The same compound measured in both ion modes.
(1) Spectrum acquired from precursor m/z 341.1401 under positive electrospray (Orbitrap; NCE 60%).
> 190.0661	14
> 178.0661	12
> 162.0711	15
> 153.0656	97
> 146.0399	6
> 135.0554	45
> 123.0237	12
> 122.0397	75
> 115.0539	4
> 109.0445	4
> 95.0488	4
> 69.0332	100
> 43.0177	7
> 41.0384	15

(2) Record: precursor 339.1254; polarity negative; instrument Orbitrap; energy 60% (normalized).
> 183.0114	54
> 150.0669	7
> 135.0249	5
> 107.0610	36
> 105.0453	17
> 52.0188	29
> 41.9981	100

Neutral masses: 340.1328 from 341.1401 as [M+H]+, 340.1327 from 339.1254 as [M-H]-.
Top-ranked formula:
C18H17FN4O2
Write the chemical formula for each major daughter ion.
from the [M-H]- precursor, 150.0669 C7H8N3O-, 107.0610 C6H7N2-, 105.0453 C6H5N2-, 52.0188 C3H2N-, 41.9981 CNO-
Best-matching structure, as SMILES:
O=C(NCCc1coc(-c2ccc(F)cc2)n1)c1n[nH]c2c1CCC2
